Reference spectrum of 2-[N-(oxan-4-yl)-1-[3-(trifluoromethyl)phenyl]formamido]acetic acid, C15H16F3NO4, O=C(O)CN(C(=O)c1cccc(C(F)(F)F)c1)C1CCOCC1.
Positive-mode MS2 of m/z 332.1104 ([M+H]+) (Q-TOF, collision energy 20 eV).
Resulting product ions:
peak_mz	Relative intensity
173.021	100
248.054	48
114.092	21
85.065	16
230.043	11
332.111	9
202.047	9
67.054	3
70.065	2
